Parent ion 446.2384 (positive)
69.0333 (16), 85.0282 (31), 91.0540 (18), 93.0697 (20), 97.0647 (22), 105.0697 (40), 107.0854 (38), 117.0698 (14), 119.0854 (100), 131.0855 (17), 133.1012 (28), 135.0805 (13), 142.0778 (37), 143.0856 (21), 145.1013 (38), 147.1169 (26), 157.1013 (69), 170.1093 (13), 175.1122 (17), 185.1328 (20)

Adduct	[M+NH4]+
Candidate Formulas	C21H32O9 (-0.1 ppm), C15H31ClF2N8S (-0.8 ppm), C15H33FN6O3S2 (+1.4 ppm), C11H29F4N8O3P (+2.2 ppm), C18H24N10O3 (+3.0 ppm); 63 CHNOPSFCl formulas within 5 ppm
Formula	C21H32O9
Precursor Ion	C21H36NO9+
Fragments	157.1013 C12H13+, 145.1013 C11H13+, 119.0854 C9H11+, 107.0854 C8H11+, 105.0697 C8H9+
Class	Prenol lipids / Terpene glycosides
Smiles	C=CC1(C)CC(O)C2C(C)C(=O)OC2C1C(C)=COC1OC(CO)C(O)C(O)C1O
Instrument	Orbitrap ID-X
Collision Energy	NCE 60%
